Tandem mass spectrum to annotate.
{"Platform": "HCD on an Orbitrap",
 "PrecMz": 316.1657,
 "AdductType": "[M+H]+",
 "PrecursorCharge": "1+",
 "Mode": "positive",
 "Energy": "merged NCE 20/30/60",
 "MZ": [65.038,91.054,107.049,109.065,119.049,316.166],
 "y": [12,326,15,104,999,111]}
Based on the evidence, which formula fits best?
C17H21N3O3
Which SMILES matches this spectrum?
Cc1ccccc1C(=O)N1CCC2(CC1)C(=O)N(C)C(=O)N2C
Molecule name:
1,3-dimethyl-8-(2-methylbenzoyl)-1,3,8-triazaspiro[4.5]decane-2,4-dione
